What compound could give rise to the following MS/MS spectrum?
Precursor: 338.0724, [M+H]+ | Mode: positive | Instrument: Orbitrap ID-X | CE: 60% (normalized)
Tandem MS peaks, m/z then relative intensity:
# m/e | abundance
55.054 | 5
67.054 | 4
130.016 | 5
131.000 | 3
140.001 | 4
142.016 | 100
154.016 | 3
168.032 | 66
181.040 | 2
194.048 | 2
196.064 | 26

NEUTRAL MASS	337.0652
FORMULA	C15H16ClN3O2S
RDBE	9
SMILES	O=S(=O)(c1ccccc1)C1CCN(c2ncc(Cl)cn2)CC1
